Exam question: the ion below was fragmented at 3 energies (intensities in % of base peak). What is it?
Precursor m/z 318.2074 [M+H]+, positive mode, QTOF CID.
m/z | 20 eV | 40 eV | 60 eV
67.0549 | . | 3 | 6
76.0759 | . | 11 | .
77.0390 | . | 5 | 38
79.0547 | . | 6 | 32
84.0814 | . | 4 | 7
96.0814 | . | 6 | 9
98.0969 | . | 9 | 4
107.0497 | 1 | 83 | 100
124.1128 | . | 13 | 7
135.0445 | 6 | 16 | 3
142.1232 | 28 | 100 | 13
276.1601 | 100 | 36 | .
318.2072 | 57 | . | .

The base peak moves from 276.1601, C16H22NO3+, at the lowest energy to 107.0497, C7H7O+, at the highest.
Which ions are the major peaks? 276.1601 C16H22NO3+, 142.1232 C8H16NO+, 135.0445 C8H7O2+, 124.1128 C8H14N+, 107.0497 C7H7O+, 79.0547 C6H7+, 77.0390 C6H5+. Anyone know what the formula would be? C19H27NO3. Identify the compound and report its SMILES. CC(C)Oc1ccccc1CC(=O)N1CCCOC2CCCC21.
